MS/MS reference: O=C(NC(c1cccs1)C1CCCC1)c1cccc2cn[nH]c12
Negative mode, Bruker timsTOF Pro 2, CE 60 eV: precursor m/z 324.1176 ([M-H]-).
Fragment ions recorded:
117.046 999
82.997 652
116.038 591
115.030 137
142.041 127
85.011 30
CCS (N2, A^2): 179.8
